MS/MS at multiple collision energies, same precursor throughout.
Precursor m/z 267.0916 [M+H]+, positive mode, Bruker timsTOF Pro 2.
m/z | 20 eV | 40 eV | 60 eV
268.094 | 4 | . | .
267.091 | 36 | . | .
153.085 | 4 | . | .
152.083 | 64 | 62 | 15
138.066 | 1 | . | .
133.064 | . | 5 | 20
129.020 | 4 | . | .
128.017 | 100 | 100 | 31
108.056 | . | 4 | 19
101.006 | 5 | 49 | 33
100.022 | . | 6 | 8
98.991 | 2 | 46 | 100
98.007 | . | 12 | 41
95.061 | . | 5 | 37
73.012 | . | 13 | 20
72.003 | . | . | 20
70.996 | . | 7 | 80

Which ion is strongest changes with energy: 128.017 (C5H6NOS+) at the low end, 98.991 (C4H3OS+) at the high end.
- What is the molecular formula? C11H14N4O2S
- Which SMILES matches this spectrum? COc1nscc1CN(C)c1nccc(CO)n1
- Which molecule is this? (2-{[(3-methoxy-1,2-thiazol-4-yl)methyl](methyl)amino}pyrimidin-4-yl)methanol
